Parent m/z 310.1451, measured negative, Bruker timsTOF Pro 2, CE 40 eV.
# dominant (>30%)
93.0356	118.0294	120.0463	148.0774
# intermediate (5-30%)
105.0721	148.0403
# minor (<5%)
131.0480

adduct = [M-H]-
formula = C19H21NO3
smiles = Cc1ccccc1CC(=O)NC1c2ccccc2OCC1CO
